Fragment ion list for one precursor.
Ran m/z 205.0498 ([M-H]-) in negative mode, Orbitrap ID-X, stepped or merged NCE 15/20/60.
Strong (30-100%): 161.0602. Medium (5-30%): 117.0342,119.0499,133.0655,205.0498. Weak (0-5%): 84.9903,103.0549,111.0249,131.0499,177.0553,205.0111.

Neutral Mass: 206.0579
Precursor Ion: C11H9O4-
Fragments: 161.0602 C10H9O2-; 133.0655 C9H9O-; 119.0499 C8H7O-; 117.0342 C8H5O-; 103.0549 C8H7-
Neutral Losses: CO2 (carbon dioxide) to 161.0602
Formula: C11H10O4
Rdbe: 7
Groups: carboxylic acid; methoxy; benzene ring; furan
Smiles: COc1cccc2c(C)c(C(=O)O)oc12
